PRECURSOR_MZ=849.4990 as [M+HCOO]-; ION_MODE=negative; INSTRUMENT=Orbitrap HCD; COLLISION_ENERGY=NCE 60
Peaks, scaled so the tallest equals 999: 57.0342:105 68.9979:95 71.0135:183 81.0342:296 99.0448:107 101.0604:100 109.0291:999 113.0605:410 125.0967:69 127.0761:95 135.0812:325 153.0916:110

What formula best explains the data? C45H72O12. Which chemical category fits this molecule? Macrolides and analogues. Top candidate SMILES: CCC1C=CC=CCC(C)C(O)C(C)(O)C(=O)C(C)C(O)C(C)C(=O)C(C)C(O)C(C)C=CC(=O)OC2C(C)C(CC1)OC1(OC(CC(C)O)C(C)CC1=O)C2C. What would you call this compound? Oligomycin B.
